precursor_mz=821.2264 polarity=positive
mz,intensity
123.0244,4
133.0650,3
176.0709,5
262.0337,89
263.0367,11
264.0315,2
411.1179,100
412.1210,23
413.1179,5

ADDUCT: [2M+H]+
NEUTRAL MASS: 410.1100
FORMULA: C22H19FN2O3S
FRAGMENTS: 262.0337 C13H9FNO2S+; 176.0709 C10H10NO2+; 123.0244 C7H4FO+
GROUPS: amide; benzene ring; thiophene; aryl fluoride
SMILES: Cc1cc(NC(=O)c2cccc(F)c2)sc1C(=O)N1CCOc2ccccc2C1
INSTRUMENT: Bruker timsTOF Pro 2
COLLISION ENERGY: 20/40/60 eV combined
CCS: 271.9
